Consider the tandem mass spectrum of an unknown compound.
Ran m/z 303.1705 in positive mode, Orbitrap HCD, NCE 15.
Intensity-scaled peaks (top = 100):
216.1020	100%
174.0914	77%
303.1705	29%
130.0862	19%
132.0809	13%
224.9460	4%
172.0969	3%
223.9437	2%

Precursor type [M+H]+; M(neutral) = 303.1705 - 1.0073 = 302.1632 Da.
13 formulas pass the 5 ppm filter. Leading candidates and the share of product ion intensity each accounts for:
C8H24FN6O3P +0.2 ppm, 96%
C17H22N2O3 +0.6 ppm, 97%
C12H23ClN6O +3.4 ppm, 46%
C11H23N6O2P +4.0 ppm, 60%
Consensus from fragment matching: C17H22N2O3 (+0.6 ppm error, RDBE 8).
Proposed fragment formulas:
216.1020 C13H14NO2+, loss of C4H9NO
174.0914 C11H12NO+, loss of C6H11NO2
132.0809 C9H10N+, loss of C8H13NO3
130.0862 C6H12NO2+, loss of C11H11NO
Suggested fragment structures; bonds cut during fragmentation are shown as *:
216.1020 *C(=O)CC1c2ccccc2CCN1C(C)=O
174.0914 *C1c2ccccc2CCN1C(C)=O
132.0809 *C1c2ccccc2CCN1*
130.0862 *CC(=O)N1CC(C)(O)C1
So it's CC(=O)N1CCc2ccccc2C1CC(=O)N1CC(C)(O)C1, which fits C17H22N2O3.
